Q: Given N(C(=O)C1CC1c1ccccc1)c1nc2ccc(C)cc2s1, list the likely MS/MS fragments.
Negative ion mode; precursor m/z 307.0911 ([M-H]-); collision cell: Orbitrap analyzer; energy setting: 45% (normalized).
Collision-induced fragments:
s [>30%]	163.0337
m [5-30%]	117.0710, 136.0227, 307.0923
w [<5%]	162.0259
